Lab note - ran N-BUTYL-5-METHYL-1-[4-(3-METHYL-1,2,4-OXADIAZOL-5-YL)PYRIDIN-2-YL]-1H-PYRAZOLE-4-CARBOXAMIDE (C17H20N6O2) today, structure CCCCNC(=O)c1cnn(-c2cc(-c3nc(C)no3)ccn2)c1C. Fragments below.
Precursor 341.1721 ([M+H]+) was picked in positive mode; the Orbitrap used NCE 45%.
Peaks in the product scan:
57.070;7 C4H9+
134.071;2 C7H8N3+
135.092;3
156.056;8 C9H6N3+
158.071;30 C9H8N3+
160.051;3 C8H6N3O+
174.066;2
178.061;9
184.051;14 C10H6N3O+
185.059;4
186.066;29 C10H8N3O+
201.077;12 C10H9N4O+
211.061;2 C11H7N4O+
212.046;14
227.057;8
242.104;9 C12H12N5O+
257.140;43 C14H17N4O+
268.083;100 C13H10N5O2+
285.135;5
341.172;4 C17H21N6O2+
